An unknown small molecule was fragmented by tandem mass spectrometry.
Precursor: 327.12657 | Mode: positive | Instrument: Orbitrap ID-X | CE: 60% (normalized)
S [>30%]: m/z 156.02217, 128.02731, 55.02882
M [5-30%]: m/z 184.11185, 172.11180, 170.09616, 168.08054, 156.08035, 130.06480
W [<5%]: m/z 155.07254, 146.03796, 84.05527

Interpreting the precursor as [M+H]+ gives M = 327.12657 - 1.0073, i.e. 326.1193 Da.
With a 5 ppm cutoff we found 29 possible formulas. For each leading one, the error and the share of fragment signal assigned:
C16H20ClFN2O2 -1.3 ppm, 95%
C17H18N4OS -2.6 ppm, 100%
C10H23N4O4PS +4.7 ppm, 96%
Formula C17H18N4OS matches the most product ion signal (-2.6 ppm, 11 rings plus double bonds).
Peak-by-peak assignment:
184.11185 C13H14N+, loss of C4H5N3OS
172.11180 C12H14N+, loss of C5H5N3OS
170.09616 C12H12N+, loss of C5H7N3OS
168.08054 C12H10N+, loss of C5H9N3OS
156.02217 C5H6N3OS+, loss of C12H13N
130.06480 C9H8N+, loss of C8H11N3OS; indolylmethyl (quinolinium)
128.02731 C4H6N3S+, loss of C13H13NO
The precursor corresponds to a C17H18N4OS species with structure Cn1cnnc1SCC(=O)n1c2c(c3ccccc31)CCCC2.
